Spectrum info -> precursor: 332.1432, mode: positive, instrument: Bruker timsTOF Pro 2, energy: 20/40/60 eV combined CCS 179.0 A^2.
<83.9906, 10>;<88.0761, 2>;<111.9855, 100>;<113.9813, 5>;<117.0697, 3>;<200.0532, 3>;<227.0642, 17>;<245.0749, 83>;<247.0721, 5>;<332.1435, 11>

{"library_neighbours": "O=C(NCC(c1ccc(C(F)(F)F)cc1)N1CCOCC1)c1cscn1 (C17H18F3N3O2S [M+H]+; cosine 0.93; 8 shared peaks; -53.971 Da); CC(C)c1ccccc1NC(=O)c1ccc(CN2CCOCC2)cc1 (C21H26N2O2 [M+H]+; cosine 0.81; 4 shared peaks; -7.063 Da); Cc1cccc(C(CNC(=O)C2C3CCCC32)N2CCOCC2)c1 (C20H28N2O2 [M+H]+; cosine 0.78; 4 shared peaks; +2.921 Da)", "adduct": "[M+H]+", "candidate_formulas": "C17H21N3O2S (+1.4 ppm), C14H20ClF2N5 (-4.9 ppm), C14H25N3O2S2 (-8.7 ppm); 51 CHNOPSFCl formulas within 10 ppm", "formula": "C17H21N3O2S", "neutral_losses": "C4H9NO (morpholine) to 245.0749", "smiles": "Cc1cccc(C(CNC(=O)c2cscn2)N2CCOCC2)c1"}
